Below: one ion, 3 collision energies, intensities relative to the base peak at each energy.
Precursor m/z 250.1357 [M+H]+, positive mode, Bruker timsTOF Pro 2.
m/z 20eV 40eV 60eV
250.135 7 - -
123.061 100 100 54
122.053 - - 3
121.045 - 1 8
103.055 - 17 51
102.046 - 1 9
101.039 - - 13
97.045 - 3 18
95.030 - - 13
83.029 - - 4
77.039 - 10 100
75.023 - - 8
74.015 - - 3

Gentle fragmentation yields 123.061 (C8H8F+) as the main ion, while stronger fragmentation makes 77.039 (C6H5+) the main ion.
Question: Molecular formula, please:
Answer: C13H16FN3O
Question: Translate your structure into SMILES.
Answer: Cc1cc(F)ccc1CNc1nnc(C(C)C)o1
Question: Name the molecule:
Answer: N-[(4-fluoro-2-methylphenyl)methyl]-5-(propan-2-yl)-1,3,4-oxadiazol-2-amine
